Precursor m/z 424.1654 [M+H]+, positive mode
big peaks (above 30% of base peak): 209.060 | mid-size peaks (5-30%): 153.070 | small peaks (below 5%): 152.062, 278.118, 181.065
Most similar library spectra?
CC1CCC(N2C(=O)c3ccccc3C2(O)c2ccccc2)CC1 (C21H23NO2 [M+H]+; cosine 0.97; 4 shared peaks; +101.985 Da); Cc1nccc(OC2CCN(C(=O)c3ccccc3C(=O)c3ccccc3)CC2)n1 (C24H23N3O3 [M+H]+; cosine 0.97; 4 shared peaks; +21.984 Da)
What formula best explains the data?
C26H21N3O3
Suggested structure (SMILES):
n1c(OC2CCN(C(=O)c3ccccc3C(=O)c3ccccc3)C2)cnc2ccccc12
Instrument:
Orbitrap ID-X
Which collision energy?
NCE 60%
